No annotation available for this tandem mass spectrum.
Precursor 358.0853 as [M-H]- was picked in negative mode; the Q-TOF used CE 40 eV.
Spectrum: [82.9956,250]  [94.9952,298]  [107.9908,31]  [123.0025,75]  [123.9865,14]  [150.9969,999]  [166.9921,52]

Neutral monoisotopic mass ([M-H]-): 358.0853 + 1.0073 = 359.0926 Da
Elemental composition C17H17N3O4S (-3.9 ppm, RDBE 11), picked from 108 formulas within 10 ppm.
Taking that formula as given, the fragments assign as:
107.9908 C5H2NS-, loss of C12H14N2O4
94.9952 C5H3S-, loss of C12H13N3O4
82.9956 C4H3S-, loss of C13H13N3O4
Structure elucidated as CCOc1ccc(-c2nonc2NC(=O)c2cccs2)cc1OCC; its formula is C17H17N3O4S.
